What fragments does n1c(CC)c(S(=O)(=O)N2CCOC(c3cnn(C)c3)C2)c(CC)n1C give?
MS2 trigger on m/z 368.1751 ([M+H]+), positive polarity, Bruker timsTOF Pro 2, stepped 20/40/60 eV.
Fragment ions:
intense: 167.1061 / 201.0699 / 136.0875 [C7H10N3+] / 368.1763 [C16H26N5O3S+] / 150.1034 [C8H12N3+]. moderate: 109.0767 [C6H9N2+] / 219.0806 / 70.0652 [C4H8N+].
Collision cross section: 187.7
